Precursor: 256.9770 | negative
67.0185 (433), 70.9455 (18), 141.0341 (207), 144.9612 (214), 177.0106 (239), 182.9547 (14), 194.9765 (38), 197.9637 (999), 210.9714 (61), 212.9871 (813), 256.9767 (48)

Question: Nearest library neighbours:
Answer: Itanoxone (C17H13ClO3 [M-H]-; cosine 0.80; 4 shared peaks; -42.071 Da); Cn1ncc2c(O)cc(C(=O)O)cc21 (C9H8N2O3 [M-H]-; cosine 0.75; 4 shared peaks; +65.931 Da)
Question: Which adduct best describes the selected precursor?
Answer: [M-H]-
Question: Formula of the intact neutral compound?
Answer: C11H8Cl2O3
Question: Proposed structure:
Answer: O=C(O)C1CC1C(=O)c1ccc(Cl)c(Cl)c1
Question: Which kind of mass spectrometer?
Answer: Orbitrap ID-X
Question: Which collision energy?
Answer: NCE 30
